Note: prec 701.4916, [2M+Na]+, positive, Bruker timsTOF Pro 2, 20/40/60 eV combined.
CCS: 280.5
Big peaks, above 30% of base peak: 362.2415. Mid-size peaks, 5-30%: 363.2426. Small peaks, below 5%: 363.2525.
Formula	C18H33N3O3
Fragments	362.2415 C18H33N3NaO3+
Rdbe	4
